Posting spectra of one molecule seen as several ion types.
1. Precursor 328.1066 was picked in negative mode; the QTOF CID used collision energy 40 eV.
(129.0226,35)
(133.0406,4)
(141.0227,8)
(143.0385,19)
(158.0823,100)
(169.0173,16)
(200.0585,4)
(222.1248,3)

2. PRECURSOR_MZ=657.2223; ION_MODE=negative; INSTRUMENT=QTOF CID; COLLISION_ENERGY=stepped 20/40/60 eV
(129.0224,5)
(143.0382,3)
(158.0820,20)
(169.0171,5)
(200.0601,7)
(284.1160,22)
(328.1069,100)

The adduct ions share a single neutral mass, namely 329.1139 from 328.1066 as [M-H]-, 329.1148 from 657.2223 as [2M-H]-.
{"formula": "C14H20ClN3O4", "fragments": "from the [2M-H]- precursor, 328.1069 C14H19ClN3O4-, 200.0601 C8H11ClN3O-, 169.0171 C7H6ClN2O-, 158.0820 C7H12NO3-, 129.0224 C5H6ClN2-", "smiles": "n1c(C)c(Cl)c(C)n1CC(=O)N(CC(=O)O)C1CCOCC1", "name": "2-[2-(4-chloro-3,5-dimethyl-1H-pyrazol-1-yl)-N-(oxan-4-yl)acetamido]acetic acid"}
